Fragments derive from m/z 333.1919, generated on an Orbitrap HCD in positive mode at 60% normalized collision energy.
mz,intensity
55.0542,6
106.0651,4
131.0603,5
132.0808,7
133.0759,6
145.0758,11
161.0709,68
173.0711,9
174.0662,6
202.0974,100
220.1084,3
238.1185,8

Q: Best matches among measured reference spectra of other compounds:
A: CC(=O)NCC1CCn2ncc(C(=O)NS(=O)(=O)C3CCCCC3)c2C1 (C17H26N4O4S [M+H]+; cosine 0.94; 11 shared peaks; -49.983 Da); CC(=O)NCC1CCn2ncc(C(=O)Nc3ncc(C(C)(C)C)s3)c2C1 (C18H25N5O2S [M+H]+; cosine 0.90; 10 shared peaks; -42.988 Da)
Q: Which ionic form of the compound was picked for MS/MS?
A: [M+H]+
Q: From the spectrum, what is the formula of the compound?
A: C17H24N4O3
Q: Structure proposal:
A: CC(=O)NCC1CCn2ncc(C(=O)N3CCOCC34CC4)c2C1
